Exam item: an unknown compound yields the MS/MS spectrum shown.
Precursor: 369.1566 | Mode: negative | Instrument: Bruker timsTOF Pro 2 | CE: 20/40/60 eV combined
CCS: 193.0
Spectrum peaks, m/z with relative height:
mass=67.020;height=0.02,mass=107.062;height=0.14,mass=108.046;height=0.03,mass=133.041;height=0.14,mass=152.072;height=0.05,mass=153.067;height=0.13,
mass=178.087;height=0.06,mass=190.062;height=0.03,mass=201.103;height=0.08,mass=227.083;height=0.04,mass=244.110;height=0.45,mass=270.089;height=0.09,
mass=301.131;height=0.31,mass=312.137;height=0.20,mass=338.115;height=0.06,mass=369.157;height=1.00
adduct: [M-H]-
neutral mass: 370.1641
precursor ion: C19H21N4O4-
formula: C19H22N4O4
rdbe: 11
smiles: C1CCCN(C(=O)c2ccco2)C1C(=O)Nc1cccc(NC(=O)NC)c1
